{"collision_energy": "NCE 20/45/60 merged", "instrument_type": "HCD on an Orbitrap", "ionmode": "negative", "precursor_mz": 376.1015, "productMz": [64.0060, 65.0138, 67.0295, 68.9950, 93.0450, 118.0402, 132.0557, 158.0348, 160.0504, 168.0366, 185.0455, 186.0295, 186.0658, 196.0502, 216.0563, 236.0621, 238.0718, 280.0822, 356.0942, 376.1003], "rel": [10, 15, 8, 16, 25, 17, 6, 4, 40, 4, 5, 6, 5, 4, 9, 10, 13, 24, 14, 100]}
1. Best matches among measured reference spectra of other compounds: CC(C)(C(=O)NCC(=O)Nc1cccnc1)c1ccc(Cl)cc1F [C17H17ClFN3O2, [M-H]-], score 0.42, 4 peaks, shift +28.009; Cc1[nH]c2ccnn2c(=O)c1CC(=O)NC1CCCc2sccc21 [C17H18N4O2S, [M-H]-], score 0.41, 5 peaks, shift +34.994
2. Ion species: [M-H]-
3. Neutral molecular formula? C17H14F3N5O2
4. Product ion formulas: 356.0942 C17H12F2N5O2-, 238.0718 C12H8N5O-, 93.0450 C5H5N2-, 68.9950 CF3-, 65.0138 C3HN2-
5. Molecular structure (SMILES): O=C(Nc1cccnc1)c1cnn2c1NC(c1ccco1)CC2C(F)(F)F
